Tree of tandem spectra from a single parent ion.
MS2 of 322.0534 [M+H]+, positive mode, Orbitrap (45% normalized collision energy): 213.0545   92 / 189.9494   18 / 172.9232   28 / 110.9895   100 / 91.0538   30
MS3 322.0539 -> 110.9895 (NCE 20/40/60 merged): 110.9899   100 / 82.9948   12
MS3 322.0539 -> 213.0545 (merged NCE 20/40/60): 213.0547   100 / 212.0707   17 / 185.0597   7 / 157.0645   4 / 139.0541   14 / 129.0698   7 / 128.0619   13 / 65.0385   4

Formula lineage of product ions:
C18H12NO3S+ -(C13H9NO2)-> C5H3OS+
{"formula": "C18H11NO3S", "smiles": "O=C(Nc1ccc2c(=O)c3ccccc3oc2c1)c1cccs1", "name": "N-(9-oxo-9H-xanthen-3-yl)thiophene-2-carboxamide"}
